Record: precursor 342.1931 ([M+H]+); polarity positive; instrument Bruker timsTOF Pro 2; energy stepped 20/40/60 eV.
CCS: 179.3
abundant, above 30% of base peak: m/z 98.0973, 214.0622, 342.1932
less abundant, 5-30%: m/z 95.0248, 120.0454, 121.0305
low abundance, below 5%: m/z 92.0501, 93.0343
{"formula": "C18H23N5O2", "rdbe": "10", "smiles": "CN1CCCC(N(C)C(=O)c2ccc(NC(=O)c3cc[nH]n3)cc2)C1"}
